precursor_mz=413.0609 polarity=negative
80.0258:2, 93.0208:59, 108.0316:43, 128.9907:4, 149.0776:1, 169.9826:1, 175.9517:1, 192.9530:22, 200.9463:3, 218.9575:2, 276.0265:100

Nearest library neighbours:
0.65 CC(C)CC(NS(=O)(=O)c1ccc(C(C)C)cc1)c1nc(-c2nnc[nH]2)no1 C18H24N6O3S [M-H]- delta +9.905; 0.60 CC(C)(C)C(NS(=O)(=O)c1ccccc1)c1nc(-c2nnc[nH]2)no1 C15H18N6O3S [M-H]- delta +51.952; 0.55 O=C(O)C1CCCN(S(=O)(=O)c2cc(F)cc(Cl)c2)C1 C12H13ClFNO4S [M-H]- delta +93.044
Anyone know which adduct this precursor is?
[M-H]-
Which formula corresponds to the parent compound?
C15H16ClFN6O3S
Give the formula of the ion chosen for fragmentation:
C15H15ClFN6O3S-
Elucidated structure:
CC(C)CC(NS(=O)(=O)c1ccc(F)c(Cl)c1)c1nc(-c2nnc[nH]2)no1
MS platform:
Bruker timsTOF Pro 2
Which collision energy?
40 eV
Collision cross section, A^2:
186.5
